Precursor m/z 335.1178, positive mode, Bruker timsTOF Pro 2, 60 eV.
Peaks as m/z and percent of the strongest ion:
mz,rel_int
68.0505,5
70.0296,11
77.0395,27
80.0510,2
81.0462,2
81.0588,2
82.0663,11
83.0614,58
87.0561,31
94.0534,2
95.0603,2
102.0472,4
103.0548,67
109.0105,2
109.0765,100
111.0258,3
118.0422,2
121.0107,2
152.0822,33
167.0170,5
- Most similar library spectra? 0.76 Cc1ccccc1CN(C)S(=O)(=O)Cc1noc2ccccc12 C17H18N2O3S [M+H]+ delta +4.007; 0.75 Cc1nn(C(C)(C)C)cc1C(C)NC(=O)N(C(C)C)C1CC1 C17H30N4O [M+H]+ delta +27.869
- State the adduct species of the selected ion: [M+H]+
- Neutral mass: 334.1100
- Determine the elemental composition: C15H18N4O3S
- Annotated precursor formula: C15H19N4O3S+
- Any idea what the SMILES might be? Cc1cnn(CCNC(=O)NC2CS(=O)(=O)c3ccccc32)c1
